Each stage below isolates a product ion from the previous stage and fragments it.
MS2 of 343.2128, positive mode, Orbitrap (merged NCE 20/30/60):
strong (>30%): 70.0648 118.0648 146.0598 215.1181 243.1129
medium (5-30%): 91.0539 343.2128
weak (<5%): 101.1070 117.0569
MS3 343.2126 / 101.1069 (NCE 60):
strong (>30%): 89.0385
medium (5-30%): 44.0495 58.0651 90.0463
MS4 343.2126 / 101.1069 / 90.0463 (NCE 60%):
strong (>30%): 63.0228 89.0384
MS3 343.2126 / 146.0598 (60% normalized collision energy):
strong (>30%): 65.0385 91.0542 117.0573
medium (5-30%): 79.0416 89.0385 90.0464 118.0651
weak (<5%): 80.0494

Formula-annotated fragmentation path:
C19H27N4O2+, minus C14H14N2O2 gives C5H13N2+
C19H27N4O2+, minus C10H19N3O gives C9H8NO+
{"adduct": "[M+H]+", "formula": "C19H26N4O2", "smiles": "CN1CCN(C(=O)C2CCCN2C(=O)C2CC2c2ccncc2)CC1"}
